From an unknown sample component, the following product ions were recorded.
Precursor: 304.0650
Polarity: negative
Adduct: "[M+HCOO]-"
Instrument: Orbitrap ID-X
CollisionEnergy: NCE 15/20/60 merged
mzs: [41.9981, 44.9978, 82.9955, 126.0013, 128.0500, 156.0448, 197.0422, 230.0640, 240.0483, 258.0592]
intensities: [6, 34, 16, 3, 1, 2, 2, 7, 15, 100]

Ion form [M+HCOO]-; neutral M computed as 304.0650 - 44.9982 = 259.0668.
Of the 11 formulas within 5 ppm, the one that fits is C14H13NO2S (+0.4 ppm, RDBE 9).
Proposed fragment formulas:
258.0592 C14H12NO2S-, loss of formic acid from the adduct (CH2O2)
240.0483 C14H10NOS-, loss of CH4O3
230.0640 C13H12NOS-, loss of C2H2O3
82.9955 C4H3S-, loss of C11H11NO4
41.9981 CNO-, loss of C14H14O3S; cyanate
Substructure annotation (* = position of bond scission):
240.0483 *C1Cc2ccccc2C1NC(=O)c1ccsc1
230.0640 *Cc1ccccc1C(*)NC(=O)c1ccsc1
82.9955 *c1ccsc1
Structure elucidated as O=C(NC1c2ccccc2CC1O)c1ccsc1; its formula is C14H13NO2S.
